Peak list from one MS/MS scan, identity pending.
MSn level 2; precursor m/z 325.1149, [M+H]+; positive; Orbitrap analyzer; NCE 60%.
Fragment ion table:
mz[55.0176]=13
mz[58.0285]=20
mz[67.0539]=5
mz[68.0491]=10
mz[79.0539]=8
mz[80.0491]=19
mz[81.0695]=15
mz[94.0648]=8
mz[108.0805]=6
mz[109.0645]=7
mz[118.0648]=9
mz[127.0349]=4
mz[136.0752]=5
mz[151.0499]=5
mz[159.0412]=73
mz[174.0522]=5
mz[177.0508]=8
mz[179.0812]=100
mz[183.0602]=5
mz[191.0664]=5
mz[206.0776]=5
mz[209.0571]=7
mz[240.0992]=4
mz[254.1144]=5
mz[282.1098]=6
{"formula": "C16H15F3N2O2", "name": "1-methyl-4-[3-(trifluoromethyl)phenyl]-4,6,7,8-tetrahydroquinazoline-2,5(1H,3H)-dione", "smiles": "FC(F)(F)c1cccc(C2NC(=O)N(C)C3=C2C(=O)CCC3)c1"}
